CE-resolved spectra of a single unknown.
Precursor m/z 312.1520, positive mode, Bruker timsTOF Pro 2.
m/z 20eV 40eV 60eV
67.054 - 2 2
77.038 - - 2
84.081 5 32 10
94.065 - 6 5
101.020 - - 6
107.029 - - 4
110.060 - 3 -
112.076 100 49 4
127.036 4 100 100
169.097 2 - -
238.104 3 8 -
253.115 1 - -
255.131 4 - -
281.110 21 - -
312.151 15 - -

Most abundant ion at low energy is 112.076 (C6H10NO+); at high energy it is 127.036 (C7H5F2+).
adduct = [M+H]+
fragments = 281.110 C14H15F2N2O2+; 127.036 C7H5F2+; 112.076 C6H10NO+; 84.081 C5H10N+
formula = C15H19F2N3O2
smiles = CNC(=O)N1CCC(C(=O)NCc2ccc(F)cc2F)CC1
